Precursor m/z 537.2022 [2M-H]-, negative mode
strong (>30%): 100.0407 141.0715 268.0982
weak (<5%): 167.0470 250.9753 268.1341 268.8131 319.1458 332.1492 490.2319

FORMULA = C16H15NO3
RDBE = 10
SMILES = O=C(O)C1CN(C(=O)Cc2cccc3ccccc23)C1
INSTRUMENT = Bruker timsTOF Pro 2
COLLISION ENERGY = 40 eV
CCS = 224.3
